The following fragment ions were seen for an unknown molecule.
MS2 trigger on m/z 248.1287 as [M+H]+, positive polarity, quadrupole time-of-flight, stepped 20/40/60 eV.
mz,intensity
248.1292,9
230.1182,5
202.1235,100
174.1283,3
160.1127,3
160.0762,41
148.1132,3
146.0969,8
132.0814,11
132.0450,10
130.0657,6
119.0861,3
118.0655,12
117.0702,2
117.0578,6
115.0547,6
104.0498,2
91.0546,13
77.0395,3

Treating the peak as [M+H]+ leaves a neutral of 248.1287 - 1.0073 = 247.1214 Da.
With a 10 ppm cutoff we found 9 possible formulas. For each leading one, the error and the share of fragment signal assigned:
C14H17NO3 +2.3 ppm, 98%
C12H19F2NS +3.2 ppm, 7%
C8H18N5O2P +6.5 ppm, 39%
C12H14FN5 -7.7 ppm, 32%
C7H14FN7O2 +8.6 ppm, 52%
C14H17NO3 accounts for the largest share of fragment intensity and is selected (+2.3 ppm, RDBE 7).
Main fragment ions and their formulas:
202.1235 C13H16NO+, loss of formic acid (or H2O + CO) (CH2O2)
160.0762 C10H10NO+, loss of C4H8O2
146.0969 C10H12N+, loss of C4H6O3
132.0814 C9H10N+, loss of C5H8O3
132.0450 C8H6NO+, loss of C6H12O2
118.0655 C8H8N+, loss of C6H10O3
91.0546 C7H7+, loss of C7H11NO3; benzyl/tropylium
The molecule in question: 2-oxo-1-[4-(propan-2-yl)phenyl]pyrrolidine-3-carboxylic acid (C14H17NO3), SMILES CC(C)c1ccc(N2CCC(C(=O)O)C2=O)cc1.
